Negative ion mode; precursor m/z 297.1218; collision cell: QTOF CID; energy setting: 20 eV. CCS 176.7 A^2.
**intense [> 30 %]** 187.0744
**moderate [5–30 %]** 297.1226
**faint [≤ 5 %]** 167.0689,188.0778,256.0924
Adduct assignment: [M-H]-
Empirical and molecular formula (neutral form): C15H17F3N2O
SMILES: CC(CC#N)NC(=O)C(C)(C)c1cccc(C(F)(F)F)c1
